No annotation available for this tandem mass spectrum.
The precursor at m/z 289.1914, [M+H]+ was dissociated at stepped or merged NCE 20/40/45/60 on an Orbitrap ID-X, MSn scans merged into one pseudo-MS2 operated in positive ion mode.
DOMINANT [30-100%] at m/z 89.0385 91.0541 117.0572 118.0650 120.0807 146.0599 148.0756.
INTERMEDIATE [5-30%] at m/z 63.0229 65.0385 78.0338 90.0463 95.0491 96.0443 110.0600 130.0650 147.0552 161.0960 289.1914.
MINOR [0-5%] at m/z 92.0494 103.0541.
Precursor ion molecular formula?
C17H25N2O2+
Assigned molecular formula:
C17H24N2O2
What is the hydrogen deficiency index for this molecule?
7
Propose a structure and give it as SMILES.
CCCC1(CO)CCN(C(=O)c2cccnc2C2CC2)C1
